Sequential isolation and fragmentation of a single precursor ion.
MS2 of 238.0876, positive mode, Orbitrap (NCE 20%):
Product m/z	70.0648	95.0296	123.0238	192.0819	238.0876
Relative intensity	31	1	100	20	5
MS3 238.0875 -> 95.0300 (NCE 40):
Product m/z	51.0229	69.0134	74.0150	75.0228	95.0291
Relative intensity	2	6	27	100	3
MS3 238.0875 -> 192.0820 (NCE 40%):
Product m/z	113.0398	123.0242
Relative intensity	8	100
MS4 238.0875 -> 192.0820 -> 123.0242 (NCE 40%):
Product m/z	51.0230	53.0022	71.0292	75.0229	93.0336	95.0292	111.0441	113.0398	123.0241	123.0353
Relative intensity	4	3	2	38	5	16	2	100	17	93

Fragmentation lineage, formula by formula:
C12H13FNO3+ -(C6H9NO3)-> C6H4F+
C12H13FNO3+ -(CH2O2)-> C11H11FNO+ -(C4H7N)-> C7H4FO+
{"adduct": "[M+H]+", "formula": "C12H12FNO3", "name": "1-(4-fluorobenzoyl)pyrrolidine-2-carboxylic acid", "smiles": "OC(=O)C1CCCN1C(=O)c1ccc(F)cc1"}
